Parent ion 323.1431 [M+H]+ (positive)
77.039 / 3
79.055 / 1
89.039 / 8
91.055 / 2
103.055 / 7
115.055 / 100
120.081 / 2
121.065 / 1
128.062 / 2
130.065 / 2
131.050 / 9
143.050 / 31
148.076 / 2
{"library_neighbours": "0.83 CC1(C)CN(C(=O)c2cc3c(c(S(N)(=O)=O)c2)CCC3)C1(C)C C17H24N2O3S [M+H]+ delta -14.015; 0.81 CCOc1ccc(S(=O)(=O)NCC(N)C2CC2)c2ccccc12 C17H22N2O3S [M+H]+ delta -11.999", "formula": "C16H22N2O3S", "diagnostic_ions": "91.055 = benzyl/tropylium, 77.039 = phenyl", "smiles": "C=C(C)CN(CC)C(=O)c1cc2c(c(S(N)(=O)=O)c1)CCC2", "instrument": "Bruker timsTOF Pro 2", "collision_energy": "60 eV", "ccs": "179.1"}
